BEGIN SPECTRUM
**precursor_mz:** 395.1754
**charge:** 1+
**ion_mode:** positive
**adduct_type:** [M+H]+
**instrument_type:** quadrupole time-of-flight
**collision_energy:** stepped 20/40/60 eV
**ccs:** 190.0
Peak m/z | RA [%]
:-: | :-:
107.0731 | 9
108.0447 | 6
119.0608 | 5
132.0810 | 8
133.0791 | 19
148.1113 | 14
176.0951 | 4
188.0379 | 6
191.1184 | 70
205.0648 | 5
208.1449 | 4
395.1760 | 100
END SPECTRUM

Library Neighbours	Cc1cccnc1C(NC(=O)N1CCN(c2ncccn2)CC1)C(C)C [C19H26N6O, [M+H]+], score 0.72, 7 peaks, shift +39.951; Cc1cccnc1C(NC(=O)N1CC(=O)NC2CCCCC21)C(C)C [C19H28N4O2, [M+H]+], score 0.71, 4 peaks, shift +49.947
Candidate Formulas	C18H26N4O4S (+1.6 ppm), C13H30ClF2N4O3P (-7.8 ppm), C17H25F3N2O5 (-8.7 ppm); 108 CHNOPSFCl formulas within 10 ppm
Formula	C18H26N4O4S
Fragments	191.1184 C11H15N2O+, 148.1113 C10H14N+, 107.0731 C7H9N+
Rdbe	8
Smiles	CC(C)(C)c1ccncc1CNC(=O)N1CC2(C1)C(C(N)=O)CCS2(=O)=O
Name	N2-[(4-tert-butylpyridin-3-yl)methyl]-5,5-dioxo-5lambda6-thia-2-azaspiro[3.4]octane-2,8-dicarboxamide
